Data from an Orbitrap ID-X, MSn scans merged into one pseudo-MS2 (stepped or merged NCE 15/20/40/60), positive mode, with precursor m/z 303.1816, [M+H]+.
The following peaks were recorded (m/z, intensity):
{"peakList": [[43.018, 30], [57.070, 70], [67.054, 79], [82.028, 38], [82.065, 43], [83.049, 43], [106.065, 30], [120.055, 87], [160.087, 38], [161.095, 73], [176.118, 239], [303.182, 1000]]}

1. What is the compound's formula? C16H22N4O2
2. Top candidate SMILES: C(C)(C)(C)c1cn2nc(C(=O)NCC3CCCO3)ccc2n1
